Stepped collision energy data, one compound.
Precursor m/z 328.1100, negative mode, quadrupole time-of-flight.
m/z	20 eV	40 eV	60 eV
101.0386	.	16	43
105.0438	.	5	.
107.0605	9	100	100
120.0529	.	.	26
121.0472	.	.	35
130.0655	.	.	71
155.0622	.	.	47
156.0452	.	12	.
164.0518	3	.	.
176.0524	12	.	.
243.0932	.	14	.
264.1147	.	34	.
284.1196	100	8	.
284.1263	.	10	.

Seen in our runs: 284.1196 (C16H15FN3O-) tops the low-energy scan, 107.0605 (C6H7N2-) tops the high-energy scan.
adduct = [M-H]-
fragments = 284.1196 C16H15FN3O-; 264.1147 C16H14N3O-; 176.0524 C10H7FNO-; 156.0452 C10H6NO-; 130.0655 C9H8N-; 121.0472 C8H6F-; 107.0605 C6H7N2-; 101.0386 C8H5-
formula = C17H16FN3O3
smiles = Cc1ncc(C(=O)N2CCc3cc(F)c(C(=O)O)cc3C2)c(C)n1
